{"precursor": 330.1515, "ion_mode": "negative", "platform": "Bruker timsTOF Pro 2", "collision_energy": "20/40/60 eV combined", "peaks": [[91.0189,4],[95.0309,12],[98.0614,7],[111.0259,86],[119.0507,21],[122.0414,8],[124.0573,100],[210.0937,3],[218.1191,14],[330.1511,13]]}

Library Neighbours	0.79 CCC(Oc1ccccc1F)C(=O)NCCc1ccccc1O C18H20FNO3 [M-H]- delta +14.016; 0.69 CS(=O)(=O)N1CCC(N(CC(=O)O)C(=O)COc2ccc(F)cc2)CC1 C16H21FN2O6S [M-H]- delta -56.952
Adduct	[M-H]-
Formula	C19H22FNO3
Smiles	CN(CCc1ccccc1O)C(=O)C(C)(C)Oc1ccc(F)cc1
